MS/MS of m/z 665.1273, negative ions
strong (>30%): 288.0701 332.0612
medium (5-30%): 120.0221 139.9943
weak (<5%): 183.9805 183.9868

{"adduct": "[2M-H]-", "formula": "C16H15NO5S", "fragments": "288.0701 C15H14NO3S-, 139.9943 C6H4O2S-, 120.0221 C7H4O2-", "rdbe": "10", "smiles": "COc1ccc2c(c1)CCN2S(=O)(=O)c1ccc(C(=O)O)cc1", "instrument": "Bruker timsTOF Pro 2", "collision_energy": "20/40/60 eV combined", "ccs": "230.4"}
